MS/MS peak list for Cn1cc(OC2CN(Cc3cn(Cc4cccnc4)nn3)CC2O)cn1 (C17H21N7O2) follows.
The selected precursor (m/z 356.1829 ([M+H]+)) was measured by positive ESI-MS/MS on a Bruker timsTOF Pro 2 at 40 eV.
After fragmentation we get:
large, above 30% of base peak:
196.1090 / 214.1349 / 145.0770 / 121.0770 / 106.0660 / 144.0690 / 92.0506 / 118.0653 / 139.0877 / 105.0455
medium, 5-30%:
117.0581 / 82.0659 / 91.0551 / 83.0612 / 96.0690 / 184.1093
Ion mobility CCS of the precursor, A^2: 193.1
